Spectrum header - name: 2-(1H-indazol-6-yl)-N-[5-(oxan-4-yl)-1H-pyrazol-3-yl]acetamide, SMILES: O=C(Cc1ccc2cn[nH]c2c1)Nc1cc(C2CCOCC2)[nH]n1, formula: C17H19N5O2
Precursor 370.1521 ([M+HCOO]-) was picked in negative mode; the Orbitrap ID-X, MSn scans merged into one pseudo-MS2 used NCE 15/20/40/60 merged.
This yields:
- Intense [above 30% of base peak]: 131.0614 [C8H7N2-], 162.0672 [C8H8N3O-], 192.0777 [C9H10N3O2-], 324.1466 [C17H18N5O2-]
- Moderate [5-30%]: 136.0879 [C7H10N3-], 147.0438 [C7H5N3O-], 157.0406 [C9H5N2O-], 163.0509 [C8H7N2O2-], 166.0984 [C8H12N3O-], 174.0672 [C9H8N3O-]
- Faint [below 5%]: 41.9984 [CNO-], 129.0345, 129.0458 [C8H5N2-]
